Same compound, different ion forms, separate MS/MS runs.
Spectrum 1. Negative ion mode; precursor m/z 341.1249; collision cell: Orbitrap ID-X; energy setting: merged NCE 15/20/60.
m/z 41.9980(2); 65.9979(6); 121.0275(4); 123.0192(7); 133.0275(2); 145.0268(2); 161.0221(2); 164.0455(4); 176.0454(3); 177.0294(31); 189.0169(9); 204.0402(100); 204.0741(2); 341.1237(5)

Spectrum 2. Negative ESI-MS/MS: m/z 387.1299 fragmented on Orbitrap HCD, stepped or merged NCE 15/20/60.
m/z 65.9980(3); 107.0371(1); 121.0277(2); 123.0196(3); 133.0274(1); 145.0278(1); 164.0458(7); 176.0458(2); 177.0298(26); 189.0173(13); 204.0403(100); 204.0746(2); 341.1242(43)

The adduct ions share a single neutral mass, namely 342.1322 from 341.1249 as [M-H]-; 342.1317 from 387.1299 as [M+HCOO]-.
Top-ranked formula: C17H18N4O4
Note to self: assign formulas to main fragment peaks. from the [M+HCOO]- precursor, 341.1242 C17H17N4O4-; 204.0403 C9H6N3O3-; 189.0173 C8H3N3O3-; 177.0298 C8H5N2O3-; 164.0458 C7H6N3O2-
Translate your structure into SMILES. CCOc1ccc(NC(=O)Cn2c(C)nc3onc(C)c3c2=O)cc1
What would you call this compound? 2-{3,6-DIMETHYL-4-OXO-4H,5H-[1,2]OXAZOLO[5,4-D]PYRIMIDIN-5-YL}-N-(4-ETHOXYPHENYL)ACETAMIDE
